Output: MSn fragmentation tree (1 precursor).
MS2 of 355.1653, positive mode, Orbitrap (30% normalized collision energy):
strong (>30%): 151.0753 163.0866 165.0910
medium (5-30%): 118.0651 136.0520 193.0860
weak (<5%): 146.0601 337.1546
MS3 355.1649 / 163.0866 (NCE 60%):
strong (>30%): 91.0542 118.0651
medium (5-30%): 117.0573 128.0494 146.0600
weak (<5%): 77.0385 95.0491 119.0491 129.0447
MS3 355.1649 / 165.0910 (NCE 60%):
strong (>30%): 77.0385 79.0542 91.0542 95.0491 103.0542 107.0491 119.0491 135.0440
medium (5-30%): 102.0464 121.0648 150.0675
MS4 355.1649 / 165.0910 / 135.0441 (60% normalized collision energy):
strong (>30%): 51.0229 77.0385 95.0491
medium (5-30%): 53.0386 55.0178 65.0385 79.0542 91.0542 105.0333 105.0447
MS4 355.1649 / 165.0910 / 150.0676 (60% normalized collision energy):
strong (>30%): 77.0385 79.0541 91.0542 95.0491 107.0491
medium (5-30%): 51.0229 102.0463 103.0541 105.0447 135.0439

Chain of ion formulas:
C20H23N2O4+, minus C11H12O3 gives C9H11N2O+
C20H23N2O4+, minus C10H10N2O2 gives C10H13O2+, minus C2H6 gives C8H7O2+
C20H23N2O4+, minus C10H10N2O2 gives C10H13O2+, minus CH3 gives C9H10O2+
- Adduct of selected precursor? [M+H]+
- What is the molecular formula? C20H22N2O4
- Give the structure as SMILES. COc1cccc(CCC(=O)NC2Cc3ccccc3NC2=O)c1OC
